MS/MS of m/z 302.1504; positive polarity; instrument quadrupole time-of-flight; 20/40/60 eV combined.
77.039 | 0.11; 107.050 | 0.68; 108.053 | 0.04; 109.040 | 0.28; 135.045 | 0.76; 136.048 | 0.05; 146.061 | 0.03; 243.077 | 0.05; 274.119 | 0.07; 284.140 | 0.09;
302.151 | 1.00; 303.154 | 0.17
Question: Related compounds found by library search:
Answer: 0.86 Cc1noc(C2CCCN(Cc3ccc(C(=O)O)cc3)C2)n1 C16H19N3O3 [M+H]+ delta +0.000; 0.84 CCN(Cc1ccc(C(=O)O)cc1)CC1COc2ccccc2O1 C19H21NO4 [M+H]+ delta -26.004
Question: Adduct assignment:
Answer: [M+H]+
Question: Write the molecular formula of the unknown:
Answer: C16H19N3O3
Question: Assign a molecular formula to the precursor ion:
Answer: C16H20N3O3+
Question: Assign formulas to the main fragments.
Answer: 284.140 C16H18N3O2+, 135.045 C8H7O2+, 109.040 C5H5N2O+, 107.050 C7H7O+, 77.039 C6H5+
Question: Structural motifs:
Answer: carboxylic acid; amide; benzene ring; pyrazole
Question: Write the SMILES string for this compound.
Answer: C(C)n1nc(C)cc1C(=O)N(C)Cc1ccc(C(=O)O)cc1
